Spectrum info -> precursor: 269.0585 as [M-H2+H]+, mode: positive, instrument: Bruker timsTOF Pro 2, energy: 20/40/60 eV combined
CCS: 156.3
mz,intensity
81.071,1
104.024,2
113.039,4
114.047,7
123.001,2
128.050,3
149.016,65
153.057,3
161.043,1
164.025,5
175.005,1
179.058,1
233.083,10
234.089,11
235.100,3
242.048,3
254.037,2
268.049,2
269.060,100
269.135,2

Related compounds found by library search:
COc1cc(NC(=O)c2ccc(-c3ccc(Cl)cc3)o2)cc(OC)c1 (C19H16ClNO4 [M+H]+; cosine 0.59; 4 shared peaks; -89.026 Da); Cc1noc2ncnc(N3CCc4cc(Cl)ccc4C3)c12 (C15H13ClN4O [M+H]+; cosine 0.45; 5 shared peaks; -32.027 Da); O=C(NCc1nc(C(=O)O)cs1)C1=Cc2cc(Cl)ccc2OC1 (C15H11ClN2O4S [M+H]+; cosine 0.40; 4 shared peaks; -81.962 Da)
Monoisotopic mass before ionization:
270.0672
Molecular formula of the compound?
C14H11ClN4
Precursor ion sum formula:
C14H10ClN4+
Determine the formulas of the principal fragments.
234.089 C14H10N4+, 233.083 C14H9N4+, 164.025 C9H7ClN+, 149.016 C9H6Cl+, 128.050 C9H6N+, 114.047 C9H6+, 113.039 C9H5+
What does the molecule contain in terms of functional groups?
nitrile, benzene ring, aryl chloride
Structure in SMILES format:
N#Cc1nccnc1N1CCc2cc(Cl)ccc2C1
What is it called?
3-(6-chloro-1,2,3,4-tetrahydroisoquinolin-2-yl)pyrazine-2-carbonitrile
